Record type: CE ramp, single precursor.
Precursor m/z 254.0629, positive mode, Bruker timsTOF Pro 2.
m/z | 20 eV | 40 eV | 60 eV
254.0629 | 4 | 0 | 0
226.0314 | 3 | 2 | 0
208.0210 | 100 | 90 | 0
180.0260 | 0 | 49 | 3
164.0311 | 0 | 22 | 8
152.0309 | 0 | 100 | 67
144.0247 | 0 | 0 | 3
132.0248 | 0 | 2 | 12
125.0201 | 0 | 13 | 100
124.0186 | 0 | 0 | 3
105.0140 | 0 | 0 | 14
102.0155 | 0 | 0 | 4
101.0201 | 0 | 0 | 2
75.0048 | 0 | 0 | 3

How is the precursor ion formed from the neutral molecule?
[M+H]+
Key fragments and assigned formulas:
208.0210 C10H4F2NO2+, 180.0260 C9H4F2NO+, 164.0311 C9H4F2N+, 152.0309 C8H4F2N+, 132.0248 C8H3FN+
What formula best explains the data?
C12H9F2NO3
Tentative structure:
CCOC(=O)c1cnc2c(F)c(F)ccc2c1O
